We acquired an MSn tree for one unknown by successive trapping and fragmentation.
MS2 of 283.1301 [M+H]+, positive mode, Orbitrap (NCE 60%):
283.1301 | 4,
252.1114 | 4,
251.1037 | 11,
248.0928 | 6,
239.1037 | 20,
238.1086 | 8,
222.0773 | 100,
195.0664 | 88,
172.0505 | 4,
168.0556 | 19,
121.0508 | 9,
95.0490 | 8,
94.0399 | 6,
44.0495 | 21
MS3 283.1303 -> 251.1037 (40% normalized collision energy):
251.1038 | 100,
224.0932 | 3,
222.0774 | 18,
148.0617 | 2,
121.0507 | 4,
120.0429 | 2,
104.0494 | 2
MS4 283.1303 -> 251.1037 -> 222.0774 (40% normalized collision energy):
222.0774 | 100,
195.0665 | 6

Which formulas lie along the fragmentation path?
C14H15N6O+ -(CH4O)-> C13H11N6+ -(CH3N)-> C12H8N5+
formula: C14H14N6O
smiles: OCCNc1nc(Nc2ccccc2)nc2nccnc12
name: 2-{[2-(phenylamino)pteridin-4-yl]amino}ethan-1-ol
